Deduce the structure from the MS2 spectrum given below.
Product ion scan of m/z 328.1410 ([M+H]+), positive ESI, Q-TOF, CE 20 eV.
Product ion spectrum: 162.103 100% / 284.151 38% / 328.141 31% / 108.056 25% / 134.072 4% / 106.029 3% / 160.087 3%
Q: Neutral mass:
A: 327.1331
Q: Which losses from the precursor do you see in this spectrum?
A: CO2 (carbon dioxide) to 284.151
Q: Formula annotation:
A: C16H17N5O3
Q: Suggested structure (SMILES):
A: O=C(NC1CCN(c2ncccn2)CC1)c1ccc(C(=O)O)nc1
